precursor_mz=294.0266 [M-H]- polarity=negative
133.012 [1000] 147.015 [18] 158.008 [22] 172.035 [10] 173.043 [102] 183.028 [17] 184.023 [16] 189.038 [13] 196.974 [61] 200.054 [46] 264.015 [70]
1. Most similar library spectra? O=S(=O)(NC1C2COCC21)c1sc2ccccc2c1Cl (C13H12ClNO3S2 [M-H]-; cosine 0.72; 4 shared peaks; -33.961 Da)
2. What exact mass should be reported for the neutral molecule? 295.0337
3. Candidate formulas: C13H13NO3S2 (+0.6 ppm), C10H9ClF3N3O2 (+1.1 ppm), C8H6ClN9O2 (+2.0 ppm); 50 CHNOPSFCl formulas within 10 ppm
4. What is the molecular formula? C13H13NO3S2
5. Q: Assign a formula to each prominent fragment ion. 264.015 C12H10NO2S2-; 196.974 C8H5O2S2-; 133.012 C8H5S-
6. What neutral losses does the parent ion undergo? CH2O (formaldehyde) to 264.015
7. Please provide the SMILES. O=S(=O)(NC1C2COCC21)c1csc2ccccc12
8. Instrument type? Bruker timsTOF Pro 2
9. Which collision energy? 40 eV
10. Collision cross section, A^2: 172.4
